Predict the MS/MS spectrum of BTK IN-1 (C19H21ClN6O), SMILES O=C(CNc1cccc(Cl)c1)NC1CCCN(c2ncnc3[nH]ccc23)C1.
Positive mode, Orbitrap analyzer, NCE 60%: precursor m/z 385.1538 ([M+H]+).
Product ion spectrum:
**S (30-100%)** 201.1140; 165.0105; 140.0263; 84.0808
**M (5-30%)** 228.1250; 218.1406; 159.0668; 137.0154; 135.0667; 102.0465; 56.0495
**W (0-5%)** 187.0983; 173.0826; 105.0574; 96.0808; 67.0543
